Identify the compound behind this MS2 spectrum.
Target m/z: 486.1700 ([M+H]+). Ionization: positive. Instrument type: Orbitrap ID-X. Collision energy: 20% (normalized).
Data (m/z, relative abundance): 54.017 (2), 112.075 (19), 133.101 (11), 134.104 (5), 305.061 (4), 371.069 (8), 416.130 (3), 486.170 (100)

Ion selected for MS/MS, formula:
C24H26ClFN5O3+
Give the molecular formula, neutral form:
C24H25ClFN5O3
SMILES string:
CN(C)CC=CC(=O)Nc1cc2c(Nc3ccc(F)c(Cl)c3)ncnc2cc1OC1CCOC1
Any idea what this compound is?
Afatinib
